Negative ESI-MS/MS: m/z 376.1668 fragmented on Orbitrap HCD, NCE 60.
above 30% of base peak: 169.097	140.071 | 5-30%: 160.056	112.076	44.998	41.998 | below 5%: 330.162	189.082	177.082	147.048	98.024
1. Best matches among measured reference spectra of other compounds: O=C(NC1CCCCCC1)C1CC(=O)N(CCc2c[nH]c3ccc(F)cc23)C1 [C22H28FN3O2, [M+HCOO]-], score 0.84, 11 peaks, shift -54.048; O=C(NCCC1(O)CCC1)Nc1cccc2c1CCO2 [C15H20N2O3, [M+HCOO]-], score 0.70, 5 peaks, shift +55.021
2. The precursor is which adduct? [M+HCOO]-
3. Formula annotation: C18H22FN3O2
4. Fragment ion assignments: 169.097 C8H13N2O2-; 160.056 C10H7FN-; 140.071 C7H10NO2-
5. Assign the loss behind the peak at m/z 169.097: C11H10FNO2
6. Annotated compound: 1-[2-(5-fluoro-1H-indol-3-yl)ethyl]-5-oxo-N-(propan-2-yl)pyrrolidine-3-carboxamide
7. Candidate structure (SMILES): O=C(NC(C)C)C1CC(=O)N(CCc2c[nH]c3ccc(F)cc23)C1
